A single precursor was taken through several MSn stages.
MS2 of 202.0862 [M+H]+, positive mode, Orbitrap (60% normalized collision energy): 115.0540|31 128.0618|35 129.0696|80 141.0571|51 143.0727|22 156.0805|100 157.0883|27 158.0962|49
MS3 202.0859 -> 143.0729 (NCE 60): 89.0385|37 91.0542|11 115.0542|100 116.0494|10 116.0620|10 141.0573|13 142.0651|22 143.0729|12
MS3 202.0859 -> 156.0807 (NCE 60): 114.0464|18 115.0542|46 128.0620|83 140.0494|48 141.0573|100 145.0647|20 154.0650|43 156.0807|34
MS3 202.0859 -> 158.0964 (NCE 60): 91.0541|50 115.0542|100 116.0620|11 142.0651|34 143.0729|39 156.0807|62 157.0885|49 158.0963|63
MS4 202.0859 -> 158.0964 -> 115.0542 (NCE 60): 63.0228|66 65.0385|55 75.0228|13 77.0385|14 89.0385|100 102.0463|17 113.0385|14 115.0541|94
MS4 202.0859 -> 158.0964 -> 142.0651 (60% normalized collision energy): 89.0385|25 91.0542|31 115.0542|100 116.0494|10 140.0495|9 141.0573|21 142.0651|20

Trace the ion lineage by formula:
C12H12NO2+ -(C2H3O2)-> C10H9N+
C12H12NO2+ -(CH2O2)-> C11H10N+
C12H12NO2+ -(CO2)-> C11H12N+ -(C2H5N)-> C9H7+
C12H12NO2+ -(CO2)-> C11H12N+ -(CH4)-> C10H8N+
1. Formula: C12H11NO2
2. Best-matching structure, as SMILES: Cc1ccc2nc(C)c(C(=O)O)cc2c1
